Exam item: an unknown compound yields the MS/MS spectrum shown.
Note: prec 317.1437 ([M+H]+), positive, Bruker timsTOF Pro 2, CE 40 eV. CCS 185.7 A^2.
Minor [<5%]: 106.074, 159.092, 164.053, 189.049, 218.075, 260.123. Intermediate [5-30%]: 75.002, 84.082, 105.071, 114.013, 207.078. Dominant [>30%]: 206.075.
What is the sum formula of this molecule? C16H20N4OS. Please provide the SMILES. Cc1ccc(Cc2nnc(NC(=O)CNCC3CC3)s2)cc1.
